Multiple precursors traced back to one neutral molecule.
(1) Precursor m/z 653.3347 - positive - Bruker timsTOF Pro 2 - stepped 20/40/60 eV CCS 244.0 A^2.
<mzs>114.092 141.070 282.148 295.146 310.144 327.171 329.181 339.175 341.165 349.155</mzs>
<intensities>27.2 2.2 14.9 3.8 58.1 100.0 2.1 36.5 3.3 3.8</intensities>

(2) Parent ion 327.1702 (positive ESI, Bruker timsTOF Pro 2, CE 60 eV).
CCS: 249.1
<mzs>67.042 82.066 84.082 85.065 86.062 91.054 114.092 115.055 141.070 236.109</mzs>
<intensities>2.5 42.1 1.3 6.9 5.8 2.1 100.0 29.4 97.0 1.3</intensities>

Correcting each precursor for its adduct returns 326.1637 from 653.3347 as [2M+H]+; 326.1629 from 327.1702 as [M+H]+.
FORMULA: C19H22N2O3
FRAGMENTS: from the [2M+H]+ precursor, 327.171 C19H23N2O3+; 310.144 C19H20NO3+; 282.148 C18H20NO2+; 114.092 C6H12NO+
SMILES: COCC1(C(N)=O)CCCN1C(=O)Cc1cccc2ccccc12
